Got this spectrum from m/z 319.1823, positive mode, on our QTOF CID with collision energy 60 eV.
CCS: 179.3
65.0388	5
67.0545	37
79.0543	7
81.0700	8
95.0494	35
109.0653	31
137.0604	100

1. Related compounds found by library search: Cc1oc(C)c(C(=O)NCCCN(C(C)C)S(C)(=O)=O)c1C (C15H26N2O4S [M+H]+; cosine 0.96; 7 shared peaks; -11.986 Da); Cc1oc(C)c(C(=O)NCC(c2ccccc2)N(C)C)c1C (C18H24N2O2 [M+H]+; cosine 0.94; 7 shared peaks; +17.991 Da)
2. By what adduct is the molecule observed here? [M+H]+
3. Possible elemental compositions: C18H23FN2O2 (+2.1 ppm), C21H22N2O (+5.7 ppm), C16H22F4N2 (+9.8 ppm); 24 CHNOPSFCl formulas within 10 ppm
4. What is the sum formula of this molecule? C18H23FN2O2
5. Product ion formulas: 137.0604 C8H9O2+, 95.0494 C6H7O+, 67.0545 C5H7+
6. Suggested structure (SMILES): Cc1oc(C)c(C(=O)NCC(c2cccc(F)c2)N(C)C)c1C
